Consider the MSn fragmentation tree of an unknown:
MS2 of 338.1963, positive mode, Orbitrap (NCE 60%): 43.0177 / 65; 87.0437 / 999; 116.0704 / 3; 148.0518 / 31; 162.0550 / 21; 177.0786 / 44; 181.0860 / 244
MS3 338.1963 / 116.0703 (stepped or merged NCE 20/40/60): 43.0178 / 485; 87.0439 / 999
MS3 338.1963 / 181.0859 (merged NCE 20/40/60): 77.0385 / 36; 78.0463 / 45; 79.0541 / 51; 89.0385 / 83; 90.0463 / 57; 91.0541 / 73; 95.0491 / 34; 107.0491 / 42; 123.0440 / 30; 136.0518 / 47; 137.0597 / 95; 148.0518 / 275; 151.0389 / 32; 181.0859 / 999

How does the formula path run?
C18H28NO5+, minus C13H18O3 gives C5H10NO2+
C18H28NO5+, minus C8H15NO2 gives C10H13O3+
How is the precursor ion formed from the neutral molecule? [M+H]+
MolecularFormula: C18H27NO5
Connectivity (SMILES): COc1cc(C2NCCC3(OCCO3)C2(C)C)cc(OC)c1OC
